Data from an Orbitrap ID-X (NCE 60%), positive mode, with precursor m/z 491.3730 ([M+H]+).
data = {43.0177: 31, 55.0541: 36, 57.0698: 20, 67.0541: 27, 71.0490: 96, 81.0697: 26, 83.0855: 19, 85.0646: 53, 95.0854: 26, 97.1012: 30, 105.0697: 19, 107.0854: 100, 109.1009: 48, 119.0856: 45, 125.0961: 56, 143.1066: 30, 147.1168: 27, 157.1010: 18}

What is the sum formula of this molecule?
C30H50O5
Which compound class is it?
Terpene glycosides
Predicted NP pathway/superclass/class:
Terpenoids / Triterpenoids
SMILES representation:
CC(C)(O)C1CCC(C)(C2C(O)CC3(C)C4CC(O)C5C(C)(C)C(O)CCC56CC46CCC23C)O1
Can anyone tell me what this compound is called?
Cycloastragenol
Occurs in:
Astragalus dissectus, Astragalus mongholicus and 19 more
